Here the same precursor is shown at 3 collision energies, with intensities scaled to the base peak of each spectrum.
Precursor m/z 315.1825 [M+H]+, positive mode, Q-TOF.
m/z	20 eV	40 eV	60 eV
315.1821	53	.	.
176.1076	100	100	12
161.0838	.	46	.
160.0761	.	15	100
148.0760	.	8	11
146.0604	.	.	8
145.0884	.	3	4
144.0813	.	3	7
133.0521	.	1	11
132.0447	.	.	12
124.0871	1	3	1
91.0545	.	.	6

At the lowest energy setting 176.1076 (C11H14NO+) is the base peak; at the highest, 160.0761 (C10H10NO+) is.
Formula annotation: C17H22N4O2
Structural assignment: COc1cccc2c1N(CC(=O)Nc1cc(C)nn1C)CCC2
